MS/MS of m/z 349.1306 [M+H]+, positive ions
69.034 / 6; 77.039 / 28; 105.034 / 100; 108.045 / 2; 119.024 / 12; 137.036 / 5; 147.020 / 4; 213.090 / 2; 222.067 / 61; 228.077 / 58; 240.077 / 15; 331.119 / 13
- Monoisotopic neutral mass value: 348.1222
- Possible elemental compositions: C12H16N10OS (+1.1 ppm), C10H23Cl2FN6O2 (-3.0 ppm), C19H16N4O3 (+3.1 ppm), C9H22F2N6O2S2 (+5.6 ppm); 88 CHNOPSFCl formulas within 10 ppm
- Composition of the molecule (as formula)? C19H16N4O3
- Rings/DBs: 14
- Structure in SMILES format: O=C(Nc1ccc(NC(=O)c2cc(C3CC3)on2)cn1)c1ccccc1
- Instrument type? Bruker timsTOF Pro 2
- Which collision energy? 40 eV
- CCS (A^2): 192.1
